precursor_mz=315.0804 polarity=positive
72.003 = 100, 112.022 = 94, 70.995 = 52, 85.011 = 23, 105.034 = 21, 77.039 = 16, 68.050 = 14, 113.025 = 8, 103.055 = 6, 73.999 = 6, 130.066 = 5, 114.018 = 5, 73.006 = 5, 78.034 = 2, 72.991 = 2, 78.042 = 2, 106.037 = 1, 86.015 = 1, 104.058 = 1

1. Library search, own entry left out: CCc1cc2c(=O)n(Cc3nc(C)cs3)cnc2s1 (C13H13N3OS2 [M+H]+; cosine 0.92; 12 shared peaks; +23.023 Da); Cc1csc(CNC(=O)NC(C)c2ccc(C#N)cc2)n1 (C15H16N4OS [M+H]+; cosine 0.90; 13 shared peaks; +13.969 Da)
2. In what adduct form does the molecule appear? [M+H]+
3. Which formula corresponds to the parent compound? C16H14N2O3S
4. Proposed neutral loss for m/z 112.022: C11H9NO3
5. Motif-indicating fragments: 77.039 = phenyl
6. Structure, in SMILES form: Cc1csc(COC(=O)c2nc(C)oc2-c2ccccc2)n1
7. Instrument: Bruker timsTOF Pro 2
8. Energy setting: 60 eV
9. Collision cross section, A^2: 170.6
